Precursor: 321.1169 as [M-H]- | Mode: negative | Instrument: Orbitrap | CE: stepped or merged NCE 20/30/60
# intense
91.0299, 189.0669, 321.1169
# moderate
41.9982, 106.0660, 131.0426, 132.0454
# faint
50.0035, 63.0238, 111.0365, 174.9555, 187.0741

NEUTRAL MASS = 322.1241
CANDIDATE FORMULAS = C15H16F2N4O2 (+0.1 ppm), C20H19ClN2 (+1.6 ppm), C14H23FO5S (-2.6 ppm), C14H20F2O6 (+4.3 ppm); 27 CHNOPSFCl formulas within 5 ppm
FORMULA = C15H16F2N4O2
FRAGMENTS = 189.0669 C10H9N2O2-, 132.0454 C8H6NO-, 131.0426 C5H5F2N2-, 91.0299 C5H3N2-, 41.9982 CNO-
SMILES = CNC(=O)c1ccc(C)c(NC(=O)c2cn(C)nc2C(F)F)c1
